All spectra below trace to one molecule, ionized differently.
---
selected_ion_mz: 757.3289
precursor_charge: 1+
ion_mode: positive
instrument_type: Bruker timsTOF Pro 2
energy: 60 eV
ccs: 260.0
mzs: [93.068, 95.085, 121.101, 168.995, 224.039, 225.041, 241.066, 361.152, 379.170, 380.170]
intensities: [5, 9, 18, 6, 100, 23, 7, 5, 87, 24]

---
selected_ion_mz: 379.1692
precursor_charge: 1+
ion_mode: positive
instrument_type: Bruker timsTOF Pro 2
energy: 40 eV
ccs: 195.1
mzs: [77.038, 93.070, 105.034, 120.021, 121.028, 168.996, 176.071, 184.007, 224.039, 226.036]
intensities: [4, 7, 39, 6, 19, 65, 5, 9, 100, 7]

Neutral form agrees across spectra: 378.1608 from 757.3289 as [2M+H]+, 378.1619 from 379.1692 as [M+H]+.
Give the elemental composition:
C19H26N2O4S
Major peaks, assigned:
from the [M+H]+ precursor, 224.039 C10H10NO3S+, 184.007 C7H6NO3S+, 168.996 C7H5O3S+, 121.028 C7H5O2+, 105.034 C7H5O+
Elucidated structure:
c1ccc(C(=O)N2CCC(C3CCCO3)CC2)cc1S(=O)(=O)NCC=C
Chemical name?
3-[4-(oxolan-2-yl)piperidine-1-carbonyl]-N-(prop-2-en-1-yl)benzene-1-sulfonamide
